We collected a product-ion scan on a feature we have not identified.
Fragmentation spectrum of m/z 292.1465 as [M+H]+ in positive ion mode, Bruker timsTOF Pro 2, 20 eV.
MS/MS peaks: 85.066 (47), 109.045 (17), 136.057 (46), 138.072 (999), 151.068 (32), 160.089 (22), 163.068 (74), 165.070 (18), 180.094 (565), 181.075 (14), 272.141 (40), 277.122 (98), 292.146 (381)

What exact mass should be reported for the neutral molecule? 291.1383. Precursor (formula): C15H19FN3O2+. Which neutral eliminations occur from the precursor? CH3 (a methyl radical) to 277.122; FH (hydrogen fluoride) to 272.141. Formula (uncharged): C15H18FN3O2. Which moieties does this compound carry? aniline nitrogen, benzene ring, aryl fluoride. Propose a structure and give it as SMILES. c1(C)cc(F)cc(NCc2noc(C3CCOCC3)n2)c1.
